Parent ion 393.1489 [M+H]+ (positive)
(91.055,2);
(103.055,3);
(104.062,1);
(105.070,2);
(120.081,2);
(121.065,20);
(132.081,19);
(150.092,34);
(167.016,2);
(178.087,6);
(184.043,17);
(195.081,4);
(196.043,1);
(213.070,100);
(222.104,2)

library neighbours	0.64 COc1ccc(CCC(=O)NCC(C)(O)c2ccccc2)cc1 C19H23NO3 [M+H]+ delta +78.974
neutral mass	392.1406
formula	C19H24N2O5S
fragments	213.070 C9H13N2O2S+; 150.092 C9H12NO+; 121.065 C8H9O+
rdbe	9
groups	amide; methoxy; sulfonamide; benzene ring
smiles	C(=O)(C(OC)c1cccc(OC)c1)N(C)C(C)c1cccc(S(N)(=O)=O)c1
instrument	Bruker timsTOF Pro 2
collision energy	40 eV
ccs	269.6
